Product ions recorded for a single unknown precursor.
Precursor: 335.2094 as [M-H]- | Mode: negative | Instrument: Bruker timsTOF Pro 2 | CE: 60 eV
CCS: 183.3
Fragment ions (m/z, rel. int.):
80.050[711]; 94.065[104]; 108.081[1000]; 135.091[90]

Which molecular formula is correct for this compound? C17H28N4O3. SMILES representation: COC1(CO)CCCN(C(=O)NCc2c(C3CCC3)cnn2C)C1. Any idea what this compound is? N-[(4-cyclobutyl-1-methyl-1H-pyrazol-5-yl)methyl]-3-(hydroxymethyl)-3-methoxypiperidine-1-carboxamide.
